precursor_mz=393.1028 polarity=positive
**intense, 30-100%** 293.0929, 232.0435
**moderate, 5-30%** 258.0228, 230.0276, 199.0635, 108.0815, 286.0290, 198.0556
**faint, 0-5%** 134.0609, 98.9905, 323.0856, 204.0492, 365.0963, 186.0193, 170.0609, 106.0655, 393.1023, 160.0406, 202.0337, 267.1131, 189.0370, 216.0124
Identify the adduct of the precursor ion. [M+H]+. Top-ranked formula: C20H16N4O3S. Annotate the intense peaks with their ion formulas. 293.0929 C17H13N2O3+, 286.0290 C13H8N3O3S+, 134.0609 C8H8NO+, 108.0815 C7H10N+. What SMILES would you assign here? Cc1ccc(NC(=O)c2oc3ccccc3c2NC(=O)c2snnc2C)cc1. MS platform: Bruker timsTOF Pro 2. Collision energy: 20 eV. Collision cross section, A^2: 197.9.
